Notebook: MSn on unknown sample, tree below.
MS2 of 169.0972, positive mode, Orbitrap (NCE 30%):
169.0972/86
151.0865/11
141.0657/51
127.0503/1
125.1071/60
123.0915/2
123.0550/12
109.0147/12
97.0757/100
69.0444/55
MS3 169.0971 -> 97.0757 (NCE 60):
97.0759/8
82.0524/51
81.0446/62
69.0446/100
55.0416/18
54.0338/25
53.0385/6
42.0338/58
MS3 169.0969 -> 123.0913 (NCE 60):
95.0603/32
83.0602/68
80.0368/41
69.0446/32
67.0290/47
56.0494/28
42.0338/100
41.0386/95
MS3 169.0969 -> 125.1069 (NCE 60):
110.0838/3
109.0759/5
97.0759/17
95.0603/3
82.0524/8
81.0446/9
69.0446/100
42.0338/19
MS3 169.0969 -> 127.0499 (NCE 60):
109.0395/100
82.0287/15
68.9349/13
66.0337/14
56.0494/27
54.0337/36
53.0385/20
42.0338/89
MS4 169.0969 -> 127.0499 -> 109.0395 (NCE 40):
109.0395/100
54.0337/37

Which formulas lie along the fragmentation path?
C8H13N2O2+ -(C3H4O2)-> C5H9N2+
C8H13N2O2+ -(CH2O2)-> C7H11N2+
C8H13N2O2+ -(CO2)-> C7H13N2+
C8H13N2O2+ -(C3H6)-> C5H7N2O2+ -(H2O)-> C5H5N2O+
Identify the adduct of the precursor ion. [M+H]+. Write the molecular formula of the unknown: C8H12N2O2. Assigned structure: CCc1c(C(=O)O)cnn1CC.
